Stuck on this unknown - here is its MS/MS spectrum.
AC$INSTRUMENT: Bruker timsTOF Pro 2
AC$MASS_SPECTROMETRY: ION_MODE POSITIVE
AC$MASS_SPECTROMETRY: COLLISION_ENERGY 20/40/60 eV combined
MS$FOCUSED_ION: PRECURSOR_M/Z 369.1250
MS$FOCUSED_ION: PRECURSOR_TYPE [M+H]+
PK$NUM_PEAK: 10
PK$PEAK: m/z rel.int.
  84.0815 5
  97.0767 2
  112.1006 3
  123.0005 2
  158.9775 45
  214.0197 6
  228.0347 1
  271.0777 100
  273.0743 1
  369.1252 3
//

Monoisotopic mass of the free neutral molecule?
368.1171
Formula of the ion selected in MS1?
C17H23Cl2N4O+
Fragment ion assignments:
271.0777 C13H17Cl2N2+, 214.0197 C10H10Cl2N+, 158.9775 C7H5Cl2+, 112.1006 C6H12N2+, 84.0815 C5H10N+
The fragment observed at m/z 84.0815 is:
C5H10N+
Neutral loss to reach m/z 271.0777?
C4H6N2O
Formula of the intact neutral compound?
C17H22Cl2N4O
Compute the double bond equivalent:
8
Please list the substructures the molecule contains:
tertiary amine; benzene ring; piperazine; aryl chloride
Structure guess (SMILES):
CCc1noc(C(C)N2CCN(Cc3ccc(Cl)c(Cl)c3)CC2)n1
Proposed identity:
1-[(3,4-dichlorophenyl)methyl]-4-[1-(3-ethyl-1,2,4-oxadiazol-5-yl)ethyl]piperazine
